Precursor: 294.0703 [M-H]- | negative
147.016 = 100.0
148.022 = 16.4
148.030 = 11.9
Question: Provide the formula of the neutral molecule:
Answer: C16H13N3OS
Question: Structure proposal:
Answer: CC(=O)Nc1ccc(-c2csc(-c3ccccn3)n2)cc1
Question: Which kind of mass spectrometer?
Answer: Bruker timsTOF Pro 2
Question: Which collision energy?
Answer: 60 eV
Question: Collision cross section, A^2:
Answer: 176.3
